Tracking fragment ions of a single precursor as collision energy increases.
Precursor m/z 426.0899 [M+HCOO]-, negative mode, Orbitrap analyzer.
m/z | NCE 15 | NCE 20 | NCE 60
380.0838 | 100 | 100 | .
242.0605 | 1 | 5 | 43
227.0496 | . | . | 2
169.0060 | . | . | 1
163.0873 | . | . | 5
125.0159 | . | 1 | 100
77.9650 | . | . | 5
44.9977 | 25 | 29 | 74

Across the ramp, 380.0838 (C17H19ClN3O3S-) is the base peak at the low end and 125.0159 (C7H6Cl-) at the high end.
1. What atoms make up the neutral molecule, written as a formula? C17H20ClN3O3S
2. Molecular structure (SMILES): CN1CCCn2cc(S(=O)(=O)NCCc3ccc(Cl)cc3)cc2C1=O
3. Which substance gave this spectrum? N-[2-(4-CHLOROPHENYL)ETHYL]-2-METHYL-1-OXO-1H,2H,3H,4H,5H-PYRROLO[1,2-A][1,4]DIAZEPINE-8-SULFONAMIDE
